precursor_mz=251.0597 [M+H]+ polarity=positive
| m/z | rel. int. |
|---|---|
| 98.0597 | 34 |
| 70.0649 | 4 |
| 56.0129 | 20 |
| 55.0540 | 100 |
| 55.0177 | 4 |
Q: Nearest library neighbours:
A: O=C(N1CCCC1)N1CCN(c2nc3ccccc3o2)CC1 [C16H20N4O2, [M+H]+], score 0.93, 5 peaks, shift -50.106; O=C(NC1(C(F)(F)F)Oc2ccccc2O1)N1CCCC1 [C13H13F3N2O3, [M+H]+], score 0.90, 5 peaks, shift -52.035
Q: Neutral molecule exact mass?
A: 250.0524
Q: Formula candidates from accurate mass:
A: C10H10N4O2S (-0.1 ppm), C10H7F5N2 (-2.1 ppm), C5H13F2N2O5P (-2.4 ppm); 14 CHNOPSFCl formulas within 5 ppm
Q: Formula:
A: C10H10N4O2S
Q: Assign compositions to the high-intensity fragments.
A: 98.0597 C5H8NO+, 70.0649 C4H8N+, 56.0129 C2H2NO+, 55.0540 C4H7+, 55.0177 C3H3O+
Q: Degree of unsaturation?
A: 8
Q: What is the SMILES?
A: C1CCCN1C(=O)c1nnc(-c2cscn2)o1
Q: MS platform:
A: Orbitrap ID-X
Q: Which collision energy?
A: NCE 60%
